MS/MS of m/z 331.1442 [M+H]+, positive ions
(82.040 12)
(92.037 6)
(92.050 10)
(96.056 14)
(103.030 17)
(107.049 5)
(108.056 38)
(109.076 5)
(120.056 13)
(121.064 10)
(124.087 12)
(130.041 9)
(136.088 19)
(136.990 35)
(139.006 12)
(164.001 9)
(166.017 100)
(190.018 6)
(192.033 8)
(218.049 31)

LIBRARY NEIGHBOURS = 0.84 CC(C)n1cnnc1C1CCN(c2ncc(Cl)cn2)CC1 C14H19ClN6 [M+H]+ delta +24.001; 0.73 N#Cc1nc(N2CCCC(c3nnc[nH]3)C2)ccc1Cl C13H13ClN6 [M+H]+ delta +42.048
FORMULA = C16H19ClN6
FRAGMENTS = 218.049 C11H9ClN3+, 166.017 C7H5ClN3+, 136.990 C6H2ClN2+, 136.088 C7H10N3+, 108.056 C5H6N3+
SMILES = CC(C)n1cnnc1C1CCN(c2ncc(C#N)cc2Cl)CC1
INSTRUMENT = Bruker timsTOF Pro 2
COLLISION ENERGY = 60 eV
CCS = 178.9
